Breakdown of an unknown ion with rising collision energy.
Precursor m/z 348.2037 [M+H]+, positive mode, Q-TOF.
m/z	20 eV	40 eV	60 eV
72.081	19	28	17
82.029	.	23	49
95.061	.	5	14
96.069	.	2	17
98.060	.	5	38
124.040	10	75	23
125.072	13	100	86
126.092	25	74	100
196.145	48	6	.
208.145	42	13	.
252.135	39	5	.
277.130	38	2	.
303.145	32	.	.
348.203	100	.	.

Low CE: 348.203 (C17H26N5O3+) most intense. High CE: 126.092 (C7H12NO+) most intense.
Q: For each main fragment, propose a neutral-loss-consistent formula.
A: 303.145 C15H19N4O3+; 277.130 C13H17N4O3+; 252.135 C12H18N3O3+; 208.145 C11H18N3O+; 196.145 C10H18N3O+; 126.092 C7H12NO+; 125.072 C6H9N2O+; 124.040 C6H6NO2+
Q: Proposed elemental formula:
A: C17H25N5O3
Q: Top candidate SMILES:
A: CCN1CCOC(CNC(=O)c2c(C)noc2C)C1c1ccnn1C
